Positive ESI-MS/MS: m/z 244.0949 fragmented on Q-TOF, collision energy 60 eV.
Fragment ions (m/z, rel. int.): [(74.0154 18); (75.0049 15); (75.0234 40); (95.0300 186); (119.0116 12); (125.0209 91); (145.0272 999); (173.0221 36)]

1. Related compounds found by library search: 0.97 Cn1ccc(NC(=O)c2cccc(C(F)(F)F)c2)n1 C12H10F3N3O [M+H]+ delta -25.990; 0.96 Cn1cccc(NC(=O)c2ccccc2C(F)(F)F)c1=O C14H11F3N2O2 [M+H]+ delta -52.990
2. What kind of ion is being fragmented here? [M+H-NH3]+
3. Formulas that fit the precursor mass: C12H15F3N2O (+2.0 ppm), C10H20F3O2P (-4.3 ppm), C9H16N4O5 (+8.1 ppm); 17 CHNOPSFCl formulas within 10 ppm
4. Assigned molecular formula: C12H15F3N2O
5. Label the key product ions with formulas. 173.0221 C8H4F3O+; 145.0272 C7H4F3+; 75.0234 C6H3+
6. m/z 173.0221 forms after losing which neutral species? C4H9N
7. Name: N-(3-amino-2-methylpropyl)-4-(trifluoromethyl)benzamide
8. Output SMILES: CC(CN)CNC(=O)c1ccc(C(F)(F)F)cc1
